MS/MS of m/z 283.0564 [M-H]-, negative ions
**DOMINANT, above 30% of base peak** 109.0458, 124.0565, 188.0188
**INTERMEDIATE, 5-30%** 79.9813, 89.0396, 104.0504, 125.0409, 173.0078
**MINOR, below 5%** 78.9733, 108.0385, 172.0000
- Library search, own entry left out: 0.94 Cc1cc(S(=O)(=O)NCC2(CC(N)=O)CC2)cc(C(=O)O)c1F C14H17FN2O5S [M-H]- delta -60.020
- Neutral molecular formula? C12H13FN2O3S
- Which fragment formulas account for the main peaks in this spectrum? 188.0188 C7H7FNO2S-, 173.0078 C7H6FO2S-, 109.0458 C7H6F-, 89.0396 C7H5-, 79.9813 H2NO2S-
- Which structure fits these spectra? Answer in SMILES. Cc1cc(F)cc(S(=O)(=O)NCc2cc(C)no2)c1
- Which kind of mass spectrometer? Bruker timsTOF Pro 2
- CE: 40 eV
- Collision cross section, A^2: 162.6
